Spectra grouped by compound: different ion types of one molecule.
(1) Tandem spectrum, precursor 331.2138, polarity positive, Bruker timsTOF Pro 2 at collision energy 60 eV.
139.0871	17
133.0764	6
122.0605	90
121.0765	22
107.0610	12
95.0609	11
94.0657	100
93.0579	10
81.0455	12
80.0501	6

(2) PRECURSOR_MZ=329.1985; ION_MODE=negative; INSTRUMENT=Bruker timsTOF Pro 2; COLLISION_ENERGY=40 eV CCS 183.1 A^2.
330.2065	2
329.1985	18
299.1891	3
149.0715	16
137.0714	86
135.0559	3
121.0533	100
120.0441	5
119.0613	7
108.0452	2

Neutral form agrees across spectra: 330.2065 from 331.2138 as [M+H]+; 330.2058 from 329.1985 as [M-H]-.
- What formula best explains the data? C18H26N4O2
- Major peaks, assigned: from the [M+H]+ precursor, 139.0871 C7H11N2O+; 122.0605 C7H8NO+; 121.0765 C7H9N2+; 94.0657 C6H8N+; 81.0455 C4H5N2+
- Structure, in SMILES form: C(c1nc(C)ccc1O)N1CC(CO)C(c2cnn(C(C)C)c2)C1
